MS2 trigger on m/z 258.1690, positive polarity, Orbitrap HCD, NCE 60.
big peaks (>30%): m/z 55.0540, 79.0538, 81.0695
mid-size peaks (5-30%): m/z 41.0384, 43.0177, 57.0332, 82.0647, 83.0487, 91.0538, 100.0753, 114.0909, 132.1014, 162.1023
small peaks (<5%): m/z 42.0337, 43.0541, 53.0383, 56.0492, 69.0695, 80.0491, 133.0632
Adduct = [M+H]+
Neutral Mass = 257.1627
Precursor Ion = C13H24NO4+
Fragments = 132.1014 C6H14NO2+; 114.0909 C6H12NO+; 100.0753 C5H10NO+; 83.0487 C5H7O+; 82.0647 C5H8N+; 81.0695 C6H9+; 79.0538 C6H7+; 55.0540 C4H7+
Formula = C13H23NO4
Rdbe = 3
Groups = amide; alcohol; methoxy; pyrrolidine
Smiles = COC1CC(CO)N(C(=O)C2CCCOCC2)C1
